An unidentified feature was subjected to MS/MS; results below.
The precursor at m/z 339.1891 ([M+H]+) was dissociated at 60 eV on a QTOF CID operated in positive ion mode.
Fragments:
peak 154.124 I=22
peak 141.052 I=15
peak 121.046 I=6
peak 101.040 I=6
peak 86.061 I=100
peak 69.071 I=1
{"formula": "C18H24F2N2O2", "smiles": "O=C(NCCc1c(F)cccc1F)C1COCCN1C1CCCC1", "name": "4-cyclopentyl-N-[2-(2,6-difluorophenyl)ethyl]morpholine-3-carboxamide"}
